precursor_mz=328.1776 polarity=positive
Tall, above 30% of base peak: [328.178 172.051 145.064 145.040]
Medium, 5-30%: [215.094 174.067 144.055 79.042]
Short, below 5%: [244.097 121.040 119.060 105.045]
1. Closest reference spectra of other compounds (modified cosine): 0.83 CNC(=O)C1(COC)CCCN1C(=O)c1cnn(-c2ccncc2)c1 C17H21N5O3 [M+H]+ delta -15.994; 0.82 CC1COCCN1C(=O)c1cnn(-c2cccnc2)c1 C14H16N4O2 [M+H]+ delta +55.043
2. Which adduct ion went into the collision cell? [M+H]+
3. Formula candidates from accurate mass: C17H21N5O2 (+2.4 ppm), C16H26ClN3O2 (-3.2 ppm), C15H31Cl2NO2 (-8.7 ppm); 31 CHNOPSFCl formulas within 10 ppm
4. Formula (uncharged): C17H21N5O2
5. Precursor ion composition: C17H22N5O2+
6. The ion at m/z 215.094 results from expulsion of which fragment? C6H11NO
7. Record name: 3-(2-methylpropyl)-4-[1-(pyridin-4-yl)-1H-pyrazole-4-carbonyl]piperazin-2-one
8. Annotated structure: CC(C)CC1C(=O)NCCN1C(=O)c1cnn(-c2ccncc2)c1
9. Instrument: Bruker timsTOF Pro 2
10. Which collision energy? 40 eV
11. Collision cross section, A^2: 186.3
